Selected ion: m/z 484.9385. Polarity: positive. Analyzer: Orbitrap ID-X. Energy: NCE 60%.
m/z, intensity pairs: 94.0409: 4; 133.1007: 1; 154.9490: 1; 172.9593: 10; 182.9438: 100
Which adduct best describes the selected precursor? [M+H]+. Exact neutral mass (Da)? 483.9318. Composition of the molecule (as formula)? C18H14BrClN2O3S2. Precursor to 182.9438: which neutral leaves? C11H11ClN2O2S2. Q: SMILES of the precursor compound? O=C(N=C1SC2CS(=O)(=O)CC2N1c1ccc(Cl)cc1)c1ccc(Br)cc1. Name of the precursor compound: 4-bromo-N-(3-(4-chlorophenyl)-5,5-dioxidotetrahydrothieno[3,4-d][1,3]thiazol-2(3H)-ylidene)benzamide.
